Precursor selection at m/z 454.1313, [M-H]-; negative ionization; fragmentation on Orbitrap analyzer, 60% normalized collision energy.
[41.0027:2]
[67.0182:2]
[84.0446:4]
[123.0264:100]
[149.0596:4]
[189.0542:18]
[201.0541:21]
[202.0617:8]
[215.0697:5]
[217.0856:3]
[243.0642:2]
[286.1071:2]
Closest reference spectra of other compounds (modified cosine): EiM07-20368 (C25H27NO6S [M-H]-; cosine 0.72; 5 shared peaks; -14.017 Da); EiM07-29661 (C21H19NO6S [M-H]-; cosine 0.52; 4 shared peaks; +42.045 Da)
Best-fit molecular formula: C24H25NO6S
Formula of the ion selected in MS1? C24H24NO6S-
Neutral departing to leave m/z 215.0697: C11H13NO3S
Annotation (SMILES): Cc1c(CCC(=O)NC(CSCc2ccccc2)C(=O)O)c(=O)oc2c(C)c(O)ccc12
Compound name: EiM07-29140
